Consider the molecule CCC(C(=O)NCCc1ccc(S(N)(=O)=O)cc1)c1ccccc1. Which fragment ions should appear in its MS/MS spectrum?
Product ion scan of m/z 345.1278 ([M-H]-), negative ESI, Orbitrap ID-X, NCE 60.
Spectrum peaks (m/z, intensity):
m/z 78.9728 (I=100); m/z 170.0273 (I=25); m/z 154.0088 (I=21); m/z 132.0323 (I=18); m/z 128.0309 (I=14); m/z 41.9980 (I=12); m/z 169.0198 (I=11); m/z 83.0246 (I=8)
